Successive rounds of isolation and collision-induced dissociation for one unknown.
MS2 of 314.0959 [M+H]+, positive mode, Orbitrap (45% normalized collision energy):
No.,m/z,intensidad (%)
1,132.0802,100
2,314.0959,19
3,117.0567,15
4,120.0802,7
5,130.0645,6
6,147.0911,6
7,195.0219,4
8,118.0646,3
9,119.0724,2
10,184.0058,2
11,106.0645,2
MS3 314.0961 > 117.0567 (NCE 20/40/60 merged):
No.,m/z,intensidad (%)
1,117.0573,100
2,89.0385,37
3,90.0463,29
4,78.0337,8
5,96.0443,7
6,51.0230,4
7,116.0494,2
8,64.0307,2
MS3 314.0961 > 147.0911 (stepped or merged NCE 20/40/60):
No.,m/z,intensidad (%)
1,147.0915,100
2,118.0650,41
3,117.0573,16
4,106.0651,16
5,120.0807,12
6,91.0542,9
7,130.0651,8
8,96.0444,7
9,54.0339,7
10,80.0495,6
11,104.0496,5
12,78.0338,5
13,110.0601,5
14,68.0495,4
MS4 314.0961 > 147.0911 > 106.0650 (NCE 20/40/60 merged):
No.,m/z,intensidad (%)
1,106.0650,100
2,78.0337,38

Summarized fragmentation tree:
C16H16N3O2S+ -(C8H9N2O2S)-> C8H7N+
C16H16N3O2S+ -(C7H5NO2S)-> C9H11N2+ -(C2H3N)-> C7H8N+
What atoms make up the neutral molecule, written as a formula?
C16H15N3O2S
Compound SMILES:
O=S1(=O)N=C(N2CCC(c3ccccn3)C2)c2ccccc21
